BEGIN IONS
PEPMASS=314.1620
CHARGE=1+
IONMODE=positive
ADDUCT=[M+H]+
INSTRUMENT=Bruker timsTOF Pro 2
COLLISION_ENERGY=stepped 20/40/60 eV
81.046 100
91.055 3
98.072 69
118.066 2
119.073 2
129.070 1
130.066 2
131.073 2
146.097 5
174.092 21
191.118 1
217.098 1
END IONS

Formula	C16H19N5O2
Smiles	O=C(NCc1cccc(N2CCCC2=O)c1)NCc1cc[nH]n1
Name	1-{[3-(2-oxopyrrolidin-1-yl)phenyl]methyl}-3-[(1H-pyrazol-3-yl)methyl]urea
